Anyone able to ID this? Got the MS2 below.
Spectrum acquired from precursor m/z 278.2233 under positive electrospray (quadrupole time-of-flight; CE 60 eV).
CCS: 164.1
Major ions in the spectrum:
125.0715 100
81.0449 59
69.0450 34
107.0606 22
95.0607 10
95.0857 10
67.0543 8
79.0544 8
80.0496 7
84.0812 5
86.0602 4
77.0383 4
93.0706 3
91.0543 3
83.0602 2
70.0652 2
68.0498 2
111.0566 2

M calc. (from [M+H]+): 278.2233 - 1.0073 = 277.2160 Da
6 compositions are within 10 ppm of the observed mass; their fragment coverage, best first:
C16H27N3O +2.2 ppm, 100%
C14H32NO2P -3.8 ppm, 72%
C9H24FN9 +7.8 ppm, 24%
m/z 69.0450: C3H5N2+ (C16H27N3O); unassigned (C14H32NO2P).
best_formula=C16H27N3O ppm_error=+2.2 rdbe=5
Key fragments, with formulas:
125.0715 C6H9N2O+, loss of C10H19N
107.0606 C6H7N2+, loss of C10H21NO
95.0607 C5H7N2+, loss of C11H21NO
81.0449 C4H5N2+, loss of C12H23NO
69.0450 C3H5N2+, loss of C13H23NO
It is 1-(2-cyclohexylpyrrolidin-1-yl)-3-(1H-pyrazol-1-yl)propan-2-ol, C16H27N3O; SMILES string OC(CN1CCCC1C1CCCCC1)Cn1cccn1.
